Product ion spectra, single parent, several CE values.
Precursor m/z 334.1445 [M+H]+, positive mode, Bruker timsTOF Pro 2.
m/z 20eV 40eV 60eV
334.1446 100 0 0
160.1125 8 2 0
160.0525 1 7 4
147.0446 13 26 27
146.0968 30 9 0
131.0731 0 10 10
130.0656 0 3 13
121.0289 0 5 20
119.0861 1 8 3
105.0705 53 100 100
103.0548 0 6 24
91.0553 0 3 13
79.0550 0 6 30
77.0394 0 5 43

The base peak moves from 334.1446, C21H20NO3+, at the lowest energy to 105.0705, C8H9+, at the highest.
Assign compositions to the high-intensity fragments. 147.0446 C9H7O2+, 146.0968 C10H12N+, 131.0731 C9H9N+, 130.0656 C9H8N+, 105.0705 C8H9+, 103.0548 C8H7+, 91.0553 C7H7+, 79.0550 C6H7+. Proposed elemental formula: C21H19NO3. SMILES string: Cc1ccc(CN(C(=O)c2cc(=O)c3ccccc3o2)C2CC2)cc1.
